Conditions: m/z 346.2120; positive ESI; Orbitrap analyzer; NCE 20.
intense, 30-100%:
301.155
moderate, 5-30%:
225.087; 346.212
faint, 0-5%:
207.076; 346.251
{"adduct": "[M+H]+", "candidate_formulas": "C19H27N3O3 (-1.5 ppm), C11H29ClFN7O2 (-2.3 ppm), C19H30ClF2N (+3.6 ppm); 15 CHNOPSFCl formulas within 5 ppm", "formula": "C19H27N3O3", "neutral_losses": "C2H7N (dimethylamine or ethylamine) to 301.155", "groups": "amide, pyridine, piperidine", "smiles": "CN(C)C(=O)Cn1cccc(C(=O)N2CCCC(C3CCC3)C2)c1=O"}
